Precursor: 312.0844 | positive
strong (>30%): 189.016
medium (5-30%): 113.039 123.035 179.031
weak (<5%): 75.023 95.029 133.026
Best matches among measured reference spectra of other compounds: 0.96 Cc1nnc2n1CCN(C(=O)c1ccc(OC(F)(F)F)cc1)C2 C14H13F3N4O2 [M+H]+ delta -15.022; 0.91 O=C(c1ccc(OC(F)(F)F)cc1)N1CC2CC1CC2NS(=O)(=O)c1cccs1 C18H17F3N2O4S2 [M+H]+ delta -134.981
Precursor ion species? [M+H-H2O]+
Formulas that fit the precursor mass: C15H14F3NO4 (+0.6 ppm), C18H13F2NO3 (+4.1 ppm), C16H15F4NS (+4.7 ppm); 35 CHNOPSFCl formulas within 5 ppm
What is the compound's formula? C15H14F3NO4
Unsaturation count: 8
2D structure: CC(O)(CNC(=O)c1ccc(OC(F)(F)F)cc1)c1ccco1
MS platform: Orbitrap ID-X
Collision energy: NCE 60%
